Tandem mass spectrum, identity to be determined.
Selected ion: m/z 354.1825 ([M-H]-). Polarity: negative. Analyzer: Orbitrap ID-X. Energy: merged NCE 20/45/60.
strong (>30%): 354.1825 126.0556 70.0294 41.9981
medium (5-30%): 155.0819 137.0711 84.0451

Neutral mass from [M-H]-: 354.1825 + 1.0073 = 355.1898 Da.
Filtering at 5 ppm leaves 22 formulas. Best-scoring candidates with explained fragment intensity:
C20H25N3O3 +0.5 ppm, 100%
C10H23F2N9O3 +1.6 ppm, 100%
C17H26FN3O4 -2.7 ppm, 100%
C14H26N7O2P +3.4 ppm, 100%
Parsimony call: C20H25N3O3 (+0.5 ppm, RDBE 10) beats C10H23F2N9O3, which covers the fragments equally but needs more heteroatom kinds.
Key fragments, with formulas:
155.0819 C7H11N2O2-, loss of C13H13NO
137.0711 C7H9N2O-, loss of C13H15NO2
126.0556 C6H8NO2-, loss of C14H16N2O
84.0451 C4H6NO-, loss of C16H18N2O2
70.0294 C3H4NO-, loss of C17H20N2O2
41.9981 CNO-, loss of C19H24N2O2; cyanate
Structural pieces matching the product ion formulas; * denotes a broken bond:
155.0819 *NC(=O)C1(C)CCC(=O)NC1
137.0711 *NC1CC(=O)N(C2CC2*)C1
126.0556 *C(=O)C1(*)CCC(=O)NC1
Formula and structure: C20H25N3O3; CC1(C(=O)NC2CC(=O)N(C3CC3c3ccccc3)C2)CCC(=O)NC1
